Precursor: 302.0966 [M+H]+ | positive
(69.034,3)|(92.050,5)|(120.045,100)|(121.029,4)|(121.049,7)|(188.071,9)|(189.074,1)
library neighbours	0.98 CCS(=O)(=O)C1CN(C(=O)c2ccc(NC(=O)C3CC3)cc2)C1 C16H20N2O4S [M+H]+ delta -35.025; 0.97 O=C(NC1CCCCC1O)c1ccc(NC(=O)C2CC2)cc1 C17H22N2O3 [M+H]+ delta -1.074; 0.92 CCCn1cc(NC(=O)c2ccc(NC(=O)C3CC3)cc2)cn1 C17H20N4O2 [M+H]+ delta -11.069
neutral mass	301.0885
candidate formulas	C10H18F2NO5P (+0.9 ppm), C15H15N3O2S (+2.7 ppm), C13H17FNO4P (+4.7 ppm), C10H21FNO4PS (-6.5 ppm); 42 CHNOPSFCl formulas within 10 ppm
formula	C15H15N3O2S
rdbe	10
smiles	Cc1cnc(NC(=O)c2ccc(NC(=O)C3CC3)cc2)s1
name	4-cyclopropaneamido-N-(5-methyl-1,3-thiazol-2-yl)benzamide
instrument	Bruker timsTOF Pro 2
collision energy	40 eV
ccs	176.3
